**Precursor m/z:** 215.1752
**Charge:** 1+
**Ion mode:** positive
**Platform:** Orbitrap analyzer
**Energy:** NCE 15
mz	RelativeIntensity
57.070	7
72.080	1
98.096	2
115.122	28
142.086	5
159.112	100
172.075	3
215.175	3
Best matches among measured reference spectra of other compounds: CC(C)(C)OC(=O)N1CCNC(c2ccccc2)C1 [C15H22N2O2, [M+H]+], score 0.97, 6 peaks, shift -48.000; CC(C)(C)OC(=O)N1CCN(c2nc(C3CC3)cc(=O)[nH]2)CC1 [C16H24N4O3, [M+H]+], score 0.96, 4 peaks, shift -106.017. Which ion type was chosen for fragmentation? [M+H]+. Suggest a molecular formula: C11H22N2O2. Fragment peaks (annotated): 159.112 C7H15N2O2+; 115.122 C6H15N2+; 57.070 C4H9+. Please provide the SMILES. CC1(C)CN(C(=O)OC(C)(C)C)CCN1.
